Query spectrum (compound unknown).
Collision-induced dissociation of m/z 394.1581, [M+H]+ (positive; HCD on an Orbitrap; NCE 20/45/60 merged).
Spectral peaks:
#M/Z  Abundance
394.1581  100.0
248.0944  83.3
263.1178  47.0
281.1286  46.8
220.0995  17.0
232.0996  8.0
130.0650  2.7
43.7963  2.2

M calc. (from [M+H]+): 394.1581 - 1.0073 = 393.1508 Da
5 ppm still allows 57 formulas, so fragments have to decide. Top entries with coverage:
C14H24F5N3O2S -0.3 ppm, 98%
C22H23N3O2S -0.7 ppm, 99%
C15H28F4NO2PS -1.6 ppm, 98%
C10H23F3N7O4P +1.8 ppm, 89%
C15H20FN9OS +3.2 ppm, 99%
Equal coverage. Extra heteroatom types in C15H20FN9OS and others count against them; C22H23N3O2S stands (-0.7 ppm, RDBE 13).
Explaining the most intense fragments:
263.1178 C17H15N2O+, loss of C5H9NOS
248.0944 C16H12N2O+, loss of C6H12NOS
232.0996 C16H12N2+, loss of C6H12NO2S
220.0995 C15H12N2+, loss of C7H12NO2S
Structural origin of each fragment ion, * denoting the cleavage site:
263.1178 *c1cc(Nc2cccc(OC)c2)c2cc(C)ccc2n1
232.0996 *c1cccc(Nc2cc(*)nc3ccc(C)cc23)c1
On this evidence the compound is N-(3-METHOXYPHENYL)-6-METHYL-2-(THIOMORPHOLINE-4-CARBONYL)QUINOLIN-4-AMINE (C22H23N3O2S), SMILES COc1cccc(Nc2cc(C(=O)N3CCSCC3)nc3ccc(C)cc23)c1.
